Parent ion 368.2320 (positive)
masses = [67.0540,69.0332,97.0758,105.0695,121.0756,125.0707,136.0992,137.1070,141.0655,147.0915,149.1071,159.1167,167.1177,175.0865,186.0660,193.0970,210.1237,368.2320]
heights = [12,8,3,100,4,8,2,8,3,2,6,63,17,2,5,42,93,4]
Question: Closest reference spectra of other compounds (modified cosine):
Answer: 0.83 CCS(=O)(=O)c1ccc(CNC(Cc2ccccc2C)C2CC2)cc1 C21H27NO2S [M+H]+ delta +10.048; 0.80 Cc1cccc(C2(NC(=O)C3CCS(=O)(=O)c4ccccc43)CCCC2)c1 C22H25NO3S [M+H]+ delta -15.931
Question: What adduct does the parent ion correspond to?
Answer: [M+H]+
Question: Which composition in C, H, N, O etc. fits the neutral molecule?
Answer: C22H29N3O2
Question: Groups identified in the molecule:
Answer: amide; benzene ring; imidazole
Question: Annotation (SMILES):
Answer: CCn1ccnc1C1OCCC1C(=O)NC1(c2cccc(C)c2)CCCC1
Question: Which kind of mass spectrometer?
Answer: Orbitrap ID-X
Question: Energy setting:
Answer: merged NCE 20/30/60
